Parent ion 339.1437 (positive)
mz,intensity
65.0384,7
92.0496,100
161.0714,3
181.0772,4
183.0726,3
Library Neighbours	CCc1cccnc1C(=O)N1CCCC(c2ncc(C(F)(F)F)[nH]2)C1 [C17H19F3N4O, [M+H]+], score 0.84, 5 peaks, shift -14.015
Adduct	[M+H]+
Candidate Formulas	C16H17F3N4O (+2.9 ppm), C19H16F2N4 (+6.3 ppm), C13H21F3N4OS (-7.1 ppm), C10H22ClF3N4O3 (+9.4 ppm), C9H22F3N4O4P (+9.9 ppm); 56 CHNOPSFCl formulas within 10 ppm
Formula	C16H17F3N4O
Fragments	161.0714 C9H9N2O+, 92.0496 C6H6N+, 65.0384 C5H5+
Groups	amide; pyridine; piperidine; imidazole; trifluoromethyl
Smiles	Cc1cccnc1C(=O)N1CCCC(c2ncc(C(F)(F)F)[nH]2)C1
Instrument	Bruker timsTOF Pro 2
Collision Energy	60 eV
Ccs	168.5
